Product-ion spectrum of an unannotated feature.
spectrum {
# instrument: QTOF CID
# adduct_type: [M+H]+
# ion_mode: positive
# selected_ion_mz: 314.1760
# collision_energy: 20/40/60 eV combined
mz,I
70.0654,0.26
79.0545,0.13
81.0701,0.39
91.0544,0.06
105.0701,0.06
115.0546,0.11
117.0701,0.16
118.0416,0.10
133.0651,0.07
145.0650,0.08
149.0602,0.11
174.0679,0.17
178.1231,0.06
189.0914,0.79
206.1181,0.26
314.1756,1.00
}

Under [M+H]+, neutral M equals 314.1760 - 1.0073 = 313.1687 Da.
Candidates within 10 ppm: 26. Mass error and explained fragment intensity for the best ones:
C19H23NO3 +3.0 ppm, 100%
C14H24ClN5O +5.7 ppm, 87%
C13H24N5O2P +6.3 ppm, 100%
C12H20FN7O2 +7.9 ppm, 100%
Candidate C19H23NO3 preferred (+3.0 ppm, RDBE 9); candidates such as C13H24N5O2P achieve the same coverage only with more heteroatom kinds.
Main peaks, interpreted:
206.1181 C12H16NO2+, loss of C7H8O
189.0914 C12H13O2+, loss of C7H11NO
174.0679 C11H10O2+, loss of C8H14NO
117.0701 C9H9+, loss of C10H15NO3
81.0701 C6H9+, loss of C13H15NO3
79.0545 C6H7+, loss of C13H17NO3
70.0654 C4H8N+, loss of C15H16O3; pyrrolinium (proline/pyrrolidine immonium)
Answer: C19H23NO3, O=C(C1CC=CCC1)N1CCCC1c1cccc2c1OCCO2
